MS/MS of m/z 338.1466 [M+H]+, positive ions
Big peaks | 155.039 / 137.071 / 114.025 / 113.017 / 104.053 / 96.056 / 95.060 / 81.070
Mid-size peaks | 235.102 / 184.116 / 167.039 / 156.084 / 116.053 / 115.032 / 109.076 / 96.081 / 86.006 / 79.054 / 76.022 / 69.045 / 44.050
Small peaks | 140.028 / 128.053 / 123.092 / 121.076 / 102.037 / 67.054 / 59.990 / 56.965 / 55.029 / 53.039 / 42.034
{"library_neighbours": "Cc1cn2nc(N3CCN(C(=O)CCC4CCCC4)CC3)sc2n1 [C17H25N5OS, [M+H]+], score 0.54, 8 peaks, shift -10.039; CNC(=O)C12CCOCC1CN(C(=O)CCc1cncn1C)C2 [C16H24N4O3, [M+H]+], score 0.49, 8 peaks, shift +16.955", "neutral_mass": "337.1395", "formula": "C15H23N5S2", "fragments": "155.039 C5H7N4S+; 104.053 C4H10NS+; 86.006 C3H4NS+; 81.070 C6H9+; 79.054 C6H7+", "smiles": "Cc1cn2nc(NCC3(N4CCSCC4)CCCC3)sc2n1", "instrument": "Orbitrap ID-X", "collision_energy": "60% (normalized)"}
